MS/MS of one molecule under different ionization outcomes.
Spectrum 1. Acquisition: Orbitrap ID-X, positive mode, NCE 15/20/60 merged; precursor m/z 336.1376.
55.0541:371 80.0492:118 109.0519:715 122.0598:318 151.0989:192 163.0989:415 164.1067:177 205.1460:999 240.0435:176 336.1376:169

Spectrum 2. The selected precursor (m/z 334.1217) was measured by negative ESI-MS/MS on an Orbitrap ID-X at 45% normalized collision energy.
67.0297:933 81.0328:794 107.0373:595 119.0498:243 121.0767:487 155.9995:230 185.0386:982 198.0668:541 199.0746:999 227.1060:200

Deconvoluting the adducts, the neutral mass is 335.1303 from 336.1376 as [M+H]+, 335.1290 from 334.1217 as [M-H]-.
Question: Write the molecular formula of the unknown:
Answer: C16H21N3O3S
Question: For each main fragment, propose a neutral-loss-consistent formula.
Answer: from the [M-H]- precursor, 185.0386 C7H9N2O2S-; 121.0767 C7H9N2-; 119.0498 C8H7O-; 107.0373 C6H5NO-; 67.0297 C3H3N2-
Question: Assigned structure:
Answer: CC(C)Oc1ccccc1NS(=O)(=O)c1ccnn1C1CCC1
